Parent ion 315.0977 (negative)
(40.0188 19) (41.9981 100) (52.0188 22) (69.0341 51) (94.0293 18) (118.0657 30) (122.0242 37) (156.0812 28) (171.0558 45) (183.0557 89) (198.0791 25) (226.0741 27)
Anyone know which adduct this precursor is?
[M-H]-
Candidate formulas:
C12H20F3O4P (-0.5 ppm), C11H25ClN2O2S2 (+1.2 ppm), C16H16N2O5 (-3.0 ppm), C16H22ClFOS (-4.5 ppm); 27 CHNOPSFCl formulas within 5 ppm
Best-fit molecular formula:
C16H16N2O5
Peak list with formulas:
183.0557 C11H7N2O-, 122.0242 C6H4NO2-, 41.9981 CNO-
Which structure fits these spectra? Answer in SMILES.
C1COCc2c(C(=O)NC(C)(C(=O)O)c3ccccc3)noc21
MS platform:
Orbitrap ID-X
CE:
NCE 60%
